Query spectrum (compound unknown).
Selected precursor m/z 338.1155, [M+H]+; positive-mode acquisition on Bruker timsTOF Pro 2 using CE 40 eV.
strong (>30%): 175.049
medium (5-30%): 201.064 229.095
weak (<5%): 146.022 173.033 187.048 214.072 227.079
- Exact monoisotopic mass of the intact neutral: 337.1072
- Precursor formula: C13H19F3N3O2S+
- What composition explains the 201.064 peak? C9H8F3N2+
- Which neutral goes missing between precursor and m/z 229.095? C2H7NO2S
- What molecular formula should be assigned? C13H18F3N3O2S
- Annotation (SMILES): CN(C1CCN(c2cc(C(F)(F)F)ccn2)CC1)S(C)(=O)=O
